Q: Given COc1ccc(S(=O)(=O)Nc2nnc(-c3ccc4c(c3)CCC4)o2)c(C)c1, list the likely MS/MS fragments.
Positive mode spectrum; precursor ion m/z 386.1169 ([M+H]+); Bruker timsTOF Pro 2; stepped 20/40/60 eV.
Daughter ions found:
over 30%	91.054, 121.065, 185.027, 386.118
5 to 30%	77.039, 78.046, 106.042, 137.060
up to 5%	109.065, 187.024
